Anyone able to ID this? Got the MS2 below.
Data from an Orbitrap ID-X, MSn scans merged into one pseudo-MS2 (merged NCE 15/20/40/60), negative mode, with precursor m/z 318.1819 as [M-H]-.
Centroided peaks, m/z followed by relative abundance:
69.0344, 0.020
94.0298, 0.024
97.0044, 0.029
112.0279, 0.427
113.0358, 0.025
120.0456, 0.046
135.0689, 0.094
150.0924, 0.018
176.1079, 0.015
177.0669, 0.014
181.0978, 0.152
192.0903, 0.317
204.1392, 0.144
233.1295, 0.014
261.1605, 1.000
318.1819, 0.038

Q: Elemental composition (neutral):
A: C17H25N3O3
Q: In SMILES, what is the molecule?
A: CCc1cc(C(=O)N(CC(=O)NC)CC2CCC2)cn(C)c1=O
